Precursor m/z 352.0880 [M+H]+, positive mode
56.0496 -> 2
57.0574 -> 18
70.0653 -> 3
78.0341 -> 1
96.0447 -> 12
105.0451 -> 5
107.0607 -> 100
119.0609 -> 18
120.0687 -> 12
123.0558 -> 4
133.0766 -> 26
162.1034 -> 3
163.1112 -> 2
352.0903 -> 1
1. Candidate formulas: C16H18ClN3O2S (-0.3 ppm), C14H12ClF2N7 (-1.0 ppm), C9H9F4N9O2 (-2.3 ppm); 55 CHNOPSFCl formulas within 5 ppm
2. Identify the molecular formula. C16H18ClN3O2S
3. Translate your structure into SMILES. Cc1c(Cl)cccc1S(=O)(=O)N(C)C1CN(c2ccccn2)C1
4. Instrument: Orbitrap ID-X
5. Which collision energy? 45% (normalized)
